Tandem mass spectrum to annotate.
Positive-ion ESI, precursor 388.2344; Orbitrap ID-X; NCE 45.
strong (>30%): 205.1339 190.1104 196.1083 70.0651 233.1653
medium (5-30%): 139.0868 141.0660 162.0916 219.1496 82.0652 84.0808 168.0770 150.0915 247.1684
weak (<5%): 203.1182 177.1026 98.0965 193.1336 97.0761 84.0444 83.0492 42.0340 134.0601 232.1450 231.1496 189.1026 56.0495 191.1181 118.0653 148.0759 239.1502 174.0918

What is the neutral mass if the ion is [M+H]+? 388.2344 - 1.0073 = 387.2271 Da.
At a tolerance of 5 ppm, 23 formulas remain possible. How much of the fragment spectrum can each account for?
C20H29N5O3 +0.2 ppm, 100%
C15H30ClN9O +2.4 ppm, 94%
C17H30FN5O4 -2.7 ppm, 98%
C14H30N9O2P +2.9 ppm, 100%
C18H34N3O4P -4.1 ppm, 98%
Rather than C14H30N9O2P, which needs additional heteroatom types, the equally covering C20H29N5O3 is selected (+0.2 ppm, RDBE 9).
Fragment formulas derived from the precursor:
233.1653 C14H21N2O+, loss of C6H9N3O2
205.1339 C12H17N2O+, loss of C8H13N3O2
196.1083 C9H14N3O2+, loss of C11H16N2O
190.1104 C11H14N2O+, loss of C9H16N3O2
70.0651 C4H8N+, loss of C16H22N4O3
Explained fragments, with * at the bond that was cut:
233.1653 *CCCN1CCN(c2ccccc2OC)CC1
205.1339 *CN1CCN(c2ccccc2OC)CC1
196.1083 *CCCNc1cc(=O)n(C)c(=O)n1C
190.1104 *N1CCN(c2ccccc2OC)CC1
Answer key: urapidil (C20H29N5O3); SMILES COc1ccccc1N1CCN(CCCNc2cc(=O)n(C)c(=O)n2C)CC1
